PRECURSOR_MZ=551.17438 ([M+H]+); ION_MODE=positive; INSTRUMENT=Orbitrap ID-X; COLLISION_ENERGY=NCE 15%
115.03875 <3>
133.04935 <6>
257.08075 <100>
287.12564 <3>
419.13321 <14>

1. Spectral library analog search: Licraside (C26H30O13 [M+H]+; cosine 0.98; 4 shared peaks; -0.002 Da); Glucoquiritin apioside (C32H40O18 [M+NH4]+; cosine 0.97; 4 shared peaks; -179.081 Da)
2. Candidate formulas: C28H24F2N4O6 (+1.3 ppm), C16H30ClF6N6O4P (+2.2 ppm), C26H30O13 (-2.8 ppm); 319 CHNOPSFCl formulas within 5 ppm
3. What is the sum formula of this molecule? C26H30O13
4. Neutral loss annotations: C5H8O4 (an anhydropentose) to 419.13321
5. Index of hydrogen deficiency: 12
6. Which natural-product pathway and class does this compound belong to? Shikimates and Phenylpropanoids / Flavonoids / Chalcones
7. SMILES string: O(c1ccc(C=CC(=O)c2ccc(O)cc2O)cc1)C1OC(CO)C(O)C(O)C1OC1OCC(O)(CO)C1O
8. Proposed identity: Isoliquiritin apioside
9. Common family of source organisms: Fabaceae
